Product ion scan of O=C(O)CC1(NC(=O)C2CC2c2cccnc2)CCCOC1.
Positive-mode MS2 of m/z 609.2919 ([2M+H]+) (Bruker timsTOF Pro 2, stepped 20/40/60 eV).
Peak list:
strong (>30%): 305.150 [C16H21N2O4+]
medium (5-30%): 118.065 [C8H8N+] 146.061 [C9H8NO+]
weak (<5%): 100.077 [C5H10NO+] 160.098 [C7H14NO3+] 163.086 [C9H11N2O+]
CCS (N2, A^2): 235.7
